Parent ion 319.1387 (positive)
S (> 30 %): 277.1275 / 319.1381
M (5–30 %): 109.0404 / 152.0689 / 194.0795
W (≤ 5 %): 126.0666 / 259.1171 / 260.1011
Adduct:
[M+H]+
Possible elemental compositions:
C14H22O8 (-0.1 ppm), C10H18F4N4O3 (-0.3 ppm), C13H17F3N4O2 (+3.3 ppm), C18H22O3S (+7.7 ppm); 45 CHNOPSFCl formulas within 10 ppm
What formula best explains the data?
C13H17F3N4O2
Unsaturation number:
6
Any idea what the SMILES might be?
CC(=O)N1CC(NC(=O)c2c[nH]c(C)n2)CCC1C(F)(F)F
Can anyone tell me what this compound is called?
N-[1-acetyl-6-(trifluoromethyl)piperidin-3-yl]-2-methyl-1H-imidazole-4-carboxamide
MS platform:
Bruker timsTOF Pro 2
Collision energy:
20 eV
